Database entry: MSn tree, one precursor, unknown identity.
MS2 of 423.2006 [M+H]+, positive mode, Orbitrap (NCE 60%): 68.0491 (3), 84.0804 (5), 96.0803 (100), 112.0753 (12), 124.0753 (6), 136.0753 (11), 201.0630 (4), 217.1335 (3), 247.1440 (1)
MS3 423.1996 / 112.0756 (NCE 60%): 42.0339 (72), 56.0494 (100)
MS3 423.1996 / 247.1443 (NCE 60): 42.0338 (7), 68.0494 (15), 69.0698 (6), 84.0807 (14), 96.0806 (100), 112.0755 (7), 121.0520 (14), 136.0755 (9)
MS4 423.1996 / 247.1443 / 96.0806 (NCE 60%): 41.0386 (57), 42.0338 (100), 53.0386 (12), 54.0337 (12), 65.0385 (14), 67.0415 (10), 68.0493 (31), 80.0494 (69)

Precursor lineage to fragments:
C21H26F3N4O2+, minus C15H16F3N3O gives C6H10NO+
C21H26F3N4O2+, minus C7H7F3N2 gives C14H19N2O2+, minus C8H9NO2 gives C6H10N+
{"formula": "C21H25F3N4O2", "smiles": "c1cccc(OC)c1NC(=O)CN1CCCC(N(C)c2ncccc2C(F)(F)F)C1", "name": "N-(2-methoxyphenyl)-2-(3-{methyl[3-(trifluoromethyl)pyridin-2-yl]amino}piperidin-1-yl)acetamide"}
